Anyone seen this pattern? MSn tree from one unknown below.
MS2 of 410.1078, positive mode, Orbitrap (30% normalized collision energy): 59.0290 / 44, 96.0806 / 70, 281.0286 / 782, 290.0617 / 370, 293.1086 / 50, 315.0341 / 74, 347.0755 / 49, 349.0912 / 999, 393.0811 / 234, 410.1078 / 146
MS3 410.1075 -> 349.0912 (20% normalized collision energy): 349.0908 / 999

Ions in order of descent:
C19H19ClF2N3O3+ -(CH3NO2)-> C18H16ClF2N2O+
- What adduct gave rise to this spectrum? [M+H]+
- Identify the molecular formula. C19H18ClF2N3O3
- Structural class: Quinoline carboxylic acids
- Proper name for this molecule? Sitafloxacin
- Give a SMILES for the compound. NC1CN(c2c(F)cc3c(=O)c(C(=O)O)cn(C4CC4F)c3c2Cl)CC12CC2
